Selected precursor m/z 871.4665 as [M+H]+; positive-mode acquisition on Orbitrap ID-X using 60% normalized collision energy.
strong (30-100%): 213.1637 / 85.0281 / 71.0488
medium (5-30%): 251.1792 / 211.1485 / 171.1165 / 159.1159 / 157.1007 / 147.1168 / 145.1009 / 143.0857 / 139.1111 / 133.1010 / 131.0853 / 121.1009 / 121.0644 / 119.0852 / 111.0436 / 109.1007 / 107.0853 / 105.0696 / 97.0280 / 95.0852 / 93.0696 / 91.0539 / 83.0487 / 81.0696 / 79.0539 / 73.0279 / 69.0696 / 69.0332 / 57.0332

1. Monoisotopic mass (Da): 870.4613
2. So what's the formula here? C44H70O17
3. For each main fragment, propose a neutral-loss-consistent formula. 85.0281 C4H5O2+; 81.0696 C6H9+; 71.0488 C4H7O+
4. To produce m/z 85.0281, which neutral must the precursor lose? C40H66O15
5. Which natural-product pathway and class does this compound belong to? Terpenoids > Steroids > Spirostane steroids
6. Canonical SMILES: OC1C(CO)OC(OC2C(CO)OC(OC3CCC4(C)C(=CCC5C4CCC4(C)C5CC5OC6(CCC(C)CO6)C(C)C54O)C3)C(OC3OC(C)C(O)C(O)C3O)C2O)C1O
7. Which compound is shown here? PolyphyllinH
8. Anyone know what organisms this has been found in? Paris polyphylla, Paris mairei
